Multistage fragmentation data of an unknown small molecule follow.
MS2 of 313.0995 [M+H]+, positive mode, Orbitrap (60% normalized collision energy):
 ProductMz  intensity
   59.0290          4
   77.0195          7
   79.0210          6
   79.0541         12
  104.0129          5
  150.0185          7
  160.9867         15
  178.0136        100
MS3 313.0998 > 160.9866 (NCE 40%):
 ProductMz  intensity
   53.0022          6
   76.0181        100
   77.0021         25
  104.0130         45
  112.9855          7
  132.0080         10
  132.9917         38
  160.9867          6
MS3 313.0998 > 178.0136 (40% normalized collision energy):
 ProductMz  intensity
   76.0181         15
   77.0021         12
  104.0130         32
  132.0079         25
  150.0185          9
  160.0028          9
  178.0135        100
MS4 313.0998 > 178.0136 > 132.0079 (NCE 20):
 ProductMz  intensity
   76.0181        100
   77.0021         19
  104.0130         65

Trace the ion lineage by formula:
C14H15F2N2O4+ -(C6H14F2N2)-> C8HO4+
C14H15F2N2O4+ -(C6H11F2N)-> C8H4NO4+ -(CH2O2)-> C7H2NO2+
Formula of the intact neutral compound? C14H14F2N2O4. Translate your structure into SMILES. FC(F)C(C)(CC=C)NC(=O)c1cc2occ(C(=O)O)c2[nH]1.
